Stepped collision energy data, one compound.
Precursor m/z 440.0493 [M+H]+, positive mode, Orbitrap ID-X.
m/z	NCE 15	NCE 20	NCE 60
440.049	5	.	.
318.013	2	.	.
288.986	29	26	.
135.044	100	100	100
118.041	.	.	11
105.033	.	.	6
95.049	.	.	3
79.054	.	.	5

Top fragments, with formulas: 288.986 C14H10BrO2+, 135.044 C8H7O2+, 118.041 C8H6O+
Assigned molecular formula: C22H18BrNO4
Can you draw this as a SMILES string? O=C(NCc1ccc2c(c1)OCO2)c1ccc(COc2ccc(Br)cc2)cc1
